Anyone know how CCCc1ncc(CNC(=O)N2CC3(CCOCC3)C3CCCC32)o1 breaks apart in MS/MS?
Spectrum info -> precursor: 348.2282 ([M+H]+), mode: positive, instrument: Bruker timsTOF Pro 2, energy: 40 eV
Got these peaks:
Big peaks: 93.0703 [C7H9+] 121.1019 [C9H13+] 151.1123 [C10H15O+] 167.0822 [C8H11N2O2+] 208.1339 [C12H18NO2+]
Mid-size peaks: 79.0546 [C6H7+] 83.0497 [C5H7O+] 91.0547 [C7H7+] 95.0861 [C7H11+] 105.0705 [C8H9+] 107.0861 [C8H11+] 119.0860 [C9H11+] 133.1017 [C10H13+] 164.1077 [C10H14NO+] 178.1234 [C11H16NO+] 190.1231 [C12H16NO+]
CCS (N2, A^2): 193.8
